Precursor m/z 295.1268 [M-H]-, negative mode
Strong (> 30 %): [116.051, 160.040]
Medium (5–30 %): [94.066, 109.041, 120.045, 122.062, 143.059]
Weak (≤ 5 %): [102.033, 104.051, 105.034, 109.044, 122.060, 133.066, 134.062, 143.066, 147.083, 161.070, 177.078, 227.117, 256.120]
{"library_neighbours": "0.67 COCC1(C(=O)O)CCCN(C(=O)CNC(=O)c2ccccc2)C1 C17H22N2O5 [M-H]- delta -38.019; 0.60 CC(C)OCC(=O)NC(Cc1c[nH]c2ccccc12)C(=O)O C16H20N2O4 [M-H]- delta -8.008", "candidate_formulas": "C8H18F2N8S (-0.8 ppm), C15H18F2N2O2 (+1.5 ppm), C9H20N4O7 (+3.0 ppm), C18H17FN2O (+5.4 ppm), C8H15F3N8O (+6.7 ppm); 26 CHNOPSFCl formulas within 10 ppm", "formula": "C15H18F2N2O2", "fragments": "160.040 C9H6NO2-; 143.059 C9H7N2-; 120.045 C7H6NO-; 116.051 C8H6N-; 109.041 C5H5N2O-; 105.034 C7H5O-; 104.051 C7H6N-; 94.066 C6H8N-", "smiles": "CC1CN(C(=O)CNC(=O)c2ccccc2)CCC1(F)F", "name": "N-[2-(4,4-difluoro-3-methylpiperidin-1-yl)-2-oxoethyl]benzamide", "instrument": "Bruker timsTOF Pro 2", "collision_energy": "40 eV", "ccs": "163.8"}
